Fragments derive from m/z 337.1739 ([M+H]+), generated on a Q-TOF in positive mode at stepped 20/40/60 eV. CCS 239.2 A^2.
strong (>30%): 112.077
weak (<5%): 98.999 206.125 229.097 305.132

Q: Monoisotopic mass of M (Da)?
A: 336.1661
Q: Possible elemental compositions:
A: C15H23F3N2O3 (+1.6 ppm), C16H30FO2PS (-6.5 ppm), C13H23ClF2N6 (+7.6 ppm), C13H22F6N2O (+8.9 ppm); 41 CHNOPSFCl formulas within 10 ppm
Q: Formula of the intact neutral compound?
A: C15H23F3N2O3
Q: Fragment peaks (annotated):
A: 112.077 C6H10NO+
Q: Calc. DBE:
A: 4
Q: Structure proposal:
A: CC(C)C(=O)N1CCCC1C(=O)N1CCCC1C(O)C(F)(F)F
